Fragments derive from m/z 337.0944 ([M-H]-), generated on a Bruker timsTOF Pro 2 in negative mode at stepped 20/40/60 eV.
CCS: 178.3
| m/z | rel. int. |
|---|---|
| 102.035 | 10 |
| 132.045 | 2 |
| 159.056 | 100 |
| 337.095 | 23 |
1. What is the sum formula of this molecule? C17H14N4O4
2. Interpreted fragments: 159.056 C9H7N2O-, 102.035 C7H4N-
3. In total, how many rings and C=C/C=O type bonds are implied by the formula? 13
4. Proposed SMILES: Cc1c(NC(=O)Cc2n[nH]c(=O)c3ccccc23)cccc1[N+](=O)[O-]
5. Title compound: N-(2-methyl-3-nitrophenyl)-2-(4-oxo-3,4-dihydrophthalazin-1-yl)acetamide
